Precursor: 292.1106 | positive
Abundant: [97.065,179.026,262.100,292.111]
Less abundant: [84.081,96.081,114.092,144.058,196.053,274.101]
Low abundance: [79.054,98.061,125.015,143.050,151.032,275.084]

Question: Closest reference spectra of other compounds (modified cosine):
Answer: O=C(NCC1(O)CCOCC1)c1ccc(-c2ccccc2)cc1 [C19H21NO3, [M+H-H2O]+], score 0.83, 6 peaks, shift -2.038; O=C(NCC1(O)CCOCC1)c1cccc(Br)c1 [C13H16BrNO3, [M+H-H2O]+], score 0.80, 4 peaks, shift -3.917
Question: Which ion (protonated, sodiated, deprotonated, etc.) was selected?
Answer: [M+H-H2O]+
Question: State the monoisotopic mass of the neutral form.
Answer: 309.1132
Question: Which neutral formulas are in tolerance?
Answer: C16H20ClNO3 (+2.3 ppm), C8H18F3N3O6 (-2.9 ppm), C11H21Cl2N5O (+5.1 ppm), C15H17F2N3S (+8.9 ppm); 38 CHNOPSFCl formulas within 10 ppm
Question: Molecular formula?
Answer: C16H20ClNO3
Question: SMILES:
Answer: O=C(NCC1(O)CCOCC1)C1CC1c1ccccc1Cl
Question: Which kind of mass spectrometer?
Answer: Bruker timsTOF Pro 2
Question: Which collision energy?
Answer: 20 eV
Question: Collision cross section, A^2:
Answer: 168.8
